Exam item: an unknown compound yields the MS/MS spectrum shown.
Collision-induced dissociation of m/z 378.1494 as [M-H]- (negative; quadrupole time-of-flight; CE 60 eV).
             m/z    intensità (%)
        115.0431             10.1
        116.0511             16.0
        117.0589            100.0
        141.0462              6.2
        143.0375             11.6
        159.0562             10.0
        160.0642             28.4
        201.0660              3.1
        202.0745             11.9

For [M-H]- the neutral molecule weighs 378.1494 + 1.0073 = 379.1567.
formula_candidates=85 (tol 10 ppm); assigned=C18H25N3O4S; error=+0.3 ppm; rdbe=8
The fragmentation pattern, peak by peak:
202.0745 C11H10N2O2-, loss of C7H14NO2S
160.0642 C9H8N2O-, loss of C9H16NO3S
159.0562 C9H7N2O-, loss of C9H17NO3S
141.0462 C9H5N2-, loss of C9H19NO4S
117.0589 C8H7N-, loss of C10H17N2O4S
116.0511 C8H6N-, loss of C10H18N2O4S
115.0431 C8H5N-, loss of C10H19N2O4S
Give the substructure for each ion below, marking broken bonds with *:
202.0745 *Nc1ccc(C2CC(=O)NC(=O)C2)cc1
Our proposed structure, CC1CC(C)CN(S(=O)(=O)Nc2ccc(C3CC(=O)NC(=O)C3)cc2)C1, matches the formula C18H25N3O4S.
